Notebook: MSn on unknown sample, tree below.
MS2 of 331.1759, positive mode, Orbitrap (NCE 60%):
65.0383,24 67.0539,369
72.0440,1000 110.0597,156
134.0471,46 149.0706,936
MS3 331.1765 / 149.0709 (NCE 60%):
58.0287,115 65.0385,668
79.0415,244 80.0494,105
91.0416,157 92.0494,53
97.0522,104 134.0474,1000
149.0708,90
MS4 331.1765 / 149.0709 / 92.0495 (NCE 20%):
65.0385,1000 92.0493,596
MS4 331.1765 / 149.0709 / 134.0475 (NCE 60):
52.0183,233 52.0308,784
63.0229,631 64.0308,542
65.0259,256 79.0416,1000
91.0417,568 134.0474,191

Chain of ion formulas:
C17H23N4O3+, minus C9H14N2O2 gives C8H9N2O+, minus C2H3NO gives C6H6N+
C17H23N4O3+, minus C9H14N2O2 gives C8H9N2O+, minus CH3 gives C7H6N2O+
What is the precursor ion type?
[M+H]+
Based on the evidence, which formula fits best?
C17H22N4O3
Structure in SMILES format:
C1CC(C(=O)N(C)c2nc3ccccc3o2)CCN1C(=O)N(C)C
